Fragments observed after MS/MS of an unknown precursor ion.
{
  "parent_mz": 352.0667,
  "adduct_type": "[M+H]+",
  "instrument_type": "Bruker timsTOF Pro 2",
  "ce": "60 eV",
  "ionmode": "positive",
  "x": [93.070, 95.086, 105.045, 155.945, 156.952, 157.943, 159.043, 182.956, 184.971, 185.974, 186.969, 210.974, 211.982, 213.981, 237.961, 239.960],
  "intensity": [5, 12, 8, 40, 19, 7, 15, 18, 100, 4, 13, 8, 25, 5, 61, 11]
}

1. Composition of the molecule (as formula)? C15H18BrN3O2
2. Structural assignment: CCC1CC(C(=O)Nc2cnc3c(Br)cccn23)CCO1
